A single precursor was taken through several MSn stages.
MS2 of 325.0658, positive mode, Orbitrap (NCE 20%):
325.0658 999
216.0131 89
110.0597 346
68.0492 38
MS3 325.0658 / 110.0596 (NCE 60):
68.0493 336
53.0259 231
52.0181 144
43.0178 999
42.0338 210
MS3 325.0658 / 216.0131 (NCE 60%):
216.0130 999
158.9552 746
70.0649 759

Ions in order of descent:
C13H18BrN4O+, minus C7H10BrN3 gives C6H8NO+
C13H18BrN4O+, minus C6H7NO gives C7H11BrN3+
1. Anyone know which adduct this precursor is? [M+H]+
2. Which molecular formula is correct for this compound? C13H17BrN4O
3. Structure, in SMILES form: Cc1noc(C)c1CN1CC(Cn2cc(Br)cn2)C1
4. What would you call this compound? 4-({3-[(4-bromo-1H-pyrazol-1-yl)methyl]azetidin-1-yl}methyl)-3,5-dimethyl-1,2-oxazole
